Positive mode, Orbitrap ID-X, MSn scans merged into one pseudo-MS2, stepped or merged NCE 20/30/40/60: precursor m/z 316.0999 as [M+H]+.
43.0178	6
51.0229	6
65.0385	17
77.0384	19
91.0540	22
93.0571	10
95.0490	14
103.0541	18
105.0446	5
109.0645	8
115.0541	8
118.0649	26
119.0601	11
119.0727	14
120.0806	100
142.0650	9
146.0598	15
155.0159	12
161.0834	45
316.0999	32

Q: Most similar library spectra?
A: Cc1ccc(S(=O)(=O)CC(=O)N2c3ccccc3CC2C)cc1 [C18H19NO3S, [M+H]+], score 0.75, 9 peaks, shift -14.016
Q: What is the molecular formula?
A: C17H17NO3S
Q: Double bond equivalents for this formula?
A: 10
Q: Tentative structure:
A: c1cccc2c1N(C(=O)CS(=O)(=O)c1ccc(C)cc1)CC2
Q: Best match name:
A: 1-(2,3-dihydro-1H-indol-1-yl)-2-[(4-methylphenyl)sulfonyl]ethanone
